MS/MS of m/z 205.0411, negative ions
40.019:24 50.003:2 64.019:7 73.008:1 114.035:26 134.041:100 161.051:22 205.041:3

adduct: [M-H]-
formula: C10H7FN2O2
fragments: 161.051 C9H6FN2-
neutral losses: CO2 (carbon dioxide) to 161.051
groups: carboxylic acid; benzene ring; pyrazole; aryl fluoride
smiles: O=C(O)c1cc(F)ccc1-n1cccn1
name: 5-FLUORO-2-(1H-PYRAZOL-1-YL)BENZOIC ACID
instrument: Orbitrap ID-X, MSn scans merged into one pseudo-MS2
collision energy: NCE 15/20/40/60 merged
